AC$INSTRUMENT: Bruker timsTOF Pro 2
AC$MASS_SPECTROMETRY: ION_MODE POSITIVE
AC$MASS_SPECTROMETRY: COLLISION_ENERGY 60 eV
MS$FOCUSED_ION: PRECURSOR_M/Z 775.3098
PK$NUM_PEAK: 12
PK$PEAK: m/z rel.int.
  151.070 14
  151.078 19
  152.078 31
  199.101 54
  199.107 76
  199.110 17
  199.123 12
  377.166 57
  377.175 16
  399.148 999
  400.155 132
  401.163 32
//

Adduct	[2M+Na]+
Formula	C20H22F2N2O3
Smiles	COc1cccc(OC)c1CC(=O)N1CCN(c2c(F)cccc2F)CC1
